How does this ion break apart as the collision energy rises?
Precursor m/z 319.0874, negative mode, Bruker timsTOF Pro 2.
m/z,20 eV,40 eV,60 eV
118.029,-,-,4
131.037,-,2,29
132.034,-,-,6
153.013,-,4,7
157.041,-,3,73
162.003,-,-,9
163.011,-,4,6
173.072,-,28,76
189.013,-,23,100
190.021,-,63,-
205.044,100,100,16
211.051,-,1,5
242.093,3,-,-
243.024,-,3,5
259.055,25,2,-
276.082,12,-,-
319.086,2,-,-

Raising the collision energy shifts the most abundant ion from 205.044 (C10H9N2OS-) to 189.013 (C9H5N2OS-).
Adduct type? [M-H]-
Assign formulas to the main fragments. 276.082 C13H14N3O2S-, 259.055 C13H11N2O2S-, 205.044 C10H9N2OS-, 190.021 C9H6N2OS-, 189.013 C9H5N2OS-, 157.041 C9H5N2O-
State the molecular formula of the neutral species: C14H16N4O3S
Translate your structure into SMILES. COc1cccc(-n2ccnc2SCCC(=O)NC(N)=O)c1
